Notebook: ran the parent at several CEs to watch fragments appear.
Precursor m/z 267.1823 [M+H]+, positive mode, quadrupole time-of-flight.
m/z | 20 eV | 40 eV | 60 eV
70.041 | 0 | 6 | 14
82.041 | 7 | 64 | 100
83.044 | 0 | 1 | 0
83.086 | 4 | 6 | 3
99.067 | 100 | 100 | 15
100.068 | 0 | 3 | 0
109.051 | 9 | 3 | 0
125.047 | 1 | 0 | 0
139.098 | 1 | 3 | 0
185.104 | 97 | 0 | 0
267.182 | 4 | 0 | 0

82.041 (C3H4N3+) becomes the base peak at high energy, while 99.067 (C3H7N4+) holds that role at low energy.
Annotate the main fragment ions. 185.104 C7H13N4O2+, 99.067 C3H7N4+, 82.041 C3H4N3+, 70.041 C2H4N3+
Proposed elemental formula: C13H22N4O2
Structure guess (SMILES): CCC(OC1CCCCC1)C(=O)NCc1nnc[nH]1
Which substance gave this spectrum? 2-(cyclohexyloxy)-N-[(4H-1,2,4-triazol-3-yl)methyl]butanamide
